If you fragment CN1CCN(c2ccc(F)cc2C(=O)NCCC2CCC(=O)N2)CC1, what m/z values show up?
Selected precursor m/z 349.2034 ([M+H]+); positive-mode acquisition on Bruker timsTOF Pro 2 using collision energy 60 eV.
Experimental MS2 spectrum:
+++ (above 30% of base peak)	109.045 [C7H6F+] 135.049 [C8H6FN+] 148.057 [C9H7FN+] 150.072 [C9H9FN+] 162.072 [C10H9FN+] 164.052 [C9H7FNO+] 178.068 [C10H9FNO+] 203.099 [C12H12FN2+]
++ (5-30%)	86.061 [C4H8NO+] 95.030 [C6H4F+] 122.041 [C7H5FN+] 123.061 133.046 [C9H6F+] 146.041 [C9H5FN+] 149.062 150.036 [C8H5FNO+] 161.064 [C10H8FN+] 164.088 [C10H11FN+] 176.052 [C10H7FNO+] 188.075 [C11H9FN2+]
CCS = 175.8
